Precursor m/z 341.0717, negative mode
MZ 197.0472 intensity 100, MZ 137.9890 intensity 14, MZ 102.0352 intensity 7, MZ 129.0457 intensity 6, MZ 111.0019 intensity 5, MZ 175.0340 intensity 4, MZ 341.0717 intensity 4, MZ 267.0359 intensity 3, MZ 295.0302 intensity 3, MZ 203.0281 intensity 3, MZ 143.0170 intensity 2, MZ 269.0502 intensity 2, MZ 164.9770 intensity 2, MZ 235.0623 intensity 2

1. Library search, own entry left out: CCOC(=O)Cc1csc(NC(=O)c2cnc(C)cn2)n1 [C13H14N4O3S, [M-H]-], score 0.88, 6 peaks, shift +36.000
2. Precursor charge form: [M-H]-
3. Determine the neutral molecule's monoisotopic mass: 342.0787
4. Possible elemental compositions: C16H14N4O3S (+0.9 ppm), C18H15ClF4 (-2.5 ppm), C10H15N8O2PS (+3.9 ppm); 104 CHNOPSFCl formulas within 10 ppm
5. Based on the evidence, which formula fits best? C16H14N4O3S
6. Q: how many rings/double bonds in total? 12
7. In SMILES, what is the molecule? CCOC(=O)Cc1csc(NC(=O)c2cnc3ccccc3n2)n1
8. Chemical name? ethyl 2-[2-(quinoxaline-2-amido)-1,3-thiazol-4-yl]acetate
9. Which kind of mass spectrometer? Bruker timsTOF Pro 2
10. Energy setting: 40 eV
11. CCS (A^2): 186.7
